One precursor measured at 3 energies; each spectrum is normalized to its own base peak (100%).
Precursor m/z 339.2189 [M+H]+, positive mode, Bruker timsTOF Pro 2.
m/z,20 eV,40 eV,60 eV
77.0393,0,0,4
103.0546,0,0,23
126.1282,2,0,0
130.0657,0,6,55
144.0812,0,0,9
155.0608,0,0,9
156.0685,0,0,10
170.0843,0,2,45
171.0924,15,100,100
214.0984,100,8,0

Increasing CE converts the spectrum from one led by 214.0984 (C12H12N3O+) to one led by 171.0924 (C11H11N2+).
1. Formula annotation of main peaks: 214.0984 C12H12N3O+; 171.0924 C11H11N2+; 170.0843 C11H10N2+; 156.0685 C10H8N2+
2. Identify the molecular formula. C20H26N4O
3. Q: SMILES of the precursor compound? CC(C1CC1)N(C(=O)NC(c1ccccc1)c1nccn1C)C1CC1
